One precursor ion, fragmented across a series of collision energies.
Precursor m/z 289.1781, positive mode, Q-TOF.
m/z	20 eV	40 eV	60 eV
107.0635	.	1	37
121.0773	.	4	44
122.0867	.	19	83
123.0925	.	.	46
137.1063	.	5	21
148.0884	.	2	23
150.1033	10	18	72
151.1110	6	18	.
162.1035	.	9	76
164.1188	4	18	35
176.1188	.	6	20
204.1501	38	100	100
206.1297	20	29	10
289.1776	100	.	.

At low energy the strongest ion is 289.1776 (C14H21N6O+), but at high energy 204.1501 (C12H18N3+) outgrows it.
{"adduct": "[M+H]+", "fragments": "206.1297 C11H16N3O+, 204.1501 C12H18N3+, 176.1188 C10H14N3+, 164.1188 C9H14N3+, 162.1035 C9H12N3+, 150.1033 C8H12N3+, 148.0884 C8H10N3+, 123.0925 C7H11N2+", "formula": "C14H20N6O", "smiles": "Cc1nc(C)c(C)c(N2CCC(O)(Cn3ccnn3)C2)n1"}
